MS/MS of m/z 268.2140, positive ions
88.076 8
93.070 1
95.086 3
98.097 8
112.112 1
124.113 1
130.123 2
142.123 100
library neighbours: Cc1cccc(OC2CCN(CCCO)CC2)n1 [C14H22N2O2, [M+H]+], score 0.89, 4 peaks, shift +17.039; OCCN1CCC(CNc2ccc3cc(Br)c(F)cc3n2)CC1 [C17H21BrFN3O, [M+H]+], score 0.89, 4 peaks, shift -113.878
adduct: [M+H]+
neutral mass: 267.2059
formula: C13H25N5O
rdbe: 4
groups: alcohol, tertiary amine
smiles: CC(C)(C)n1nnnc1CN1CCCCCC1CO
instrument: Bruker timsTOF Pro 2
collision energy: 40 eV
ccs: 166.9
